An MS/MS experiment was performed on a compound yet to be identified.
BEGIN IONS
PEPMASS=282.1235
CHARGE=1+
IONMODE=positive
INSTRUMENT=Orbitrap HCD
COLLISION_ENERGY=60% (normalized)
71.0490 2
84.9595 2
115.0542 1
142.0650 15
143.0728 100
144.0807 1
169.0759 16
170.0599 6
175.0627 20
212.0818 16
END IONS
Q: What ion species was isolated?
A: [M+H]+
Q: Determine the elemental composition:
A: C16H15N3O2
Q: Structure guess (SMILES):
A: c1(C)ccnc2ccc(-c3nc(C4CCCO4)no3)cc12
